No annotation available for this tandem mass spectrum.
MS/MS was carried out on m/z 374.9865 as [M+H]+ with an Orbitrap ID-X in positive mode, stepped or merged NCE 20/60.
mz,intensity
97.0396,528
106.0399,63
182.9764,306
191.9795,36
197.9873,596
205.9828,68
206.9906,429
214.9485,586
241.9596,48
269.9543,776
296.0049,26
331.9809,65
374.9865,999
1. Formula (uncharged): C16H8Cl2N4OS
2. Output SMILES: O=c1[nH]c(-c2ncccn2)nc2cc(-c3ccc(Cl)cc3Cl)sc12
